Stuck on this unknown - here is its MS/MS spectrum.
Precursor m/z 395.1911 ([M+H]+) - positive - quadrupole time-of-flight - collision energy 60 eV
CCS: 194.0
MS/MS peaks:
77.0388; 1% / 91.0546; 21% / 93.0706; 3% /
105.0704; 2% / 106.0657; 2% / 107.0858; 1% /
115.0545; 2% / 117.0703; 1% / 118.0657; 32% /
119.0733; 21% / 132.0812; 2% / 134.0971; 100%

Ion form [M+H]+; neutral M computed as 395.1911 - 1.0073 = 394.1838.
Of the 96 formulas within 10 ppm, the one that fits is C22H26N4OS (+2.8 ppm, RDBE 12).
Major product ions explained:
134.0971 C9H12N+, loss of C13H15N3OS
119.0733 C8H9N+, loss of C14H18N3OS
118.0657 C8H8N+, loss of C14H19N3OS
91.0546 C7H7+, loss of C15H20N4OS; benzyl/tropylium
The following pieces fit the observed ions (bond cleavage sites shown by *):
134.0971 *Cc1ccccc1N(C)C
119.0733 *c1ccccc1N(C)C
118.0657 *c1ccccc1N(C)C
91.0546 *Cc1ccccc1*
Our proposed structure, CN(Cc1csc(CNC(=O)c2ccccc2)n1)Cc1ccccc1N(C)C, matches the formula C22H26N4OS.
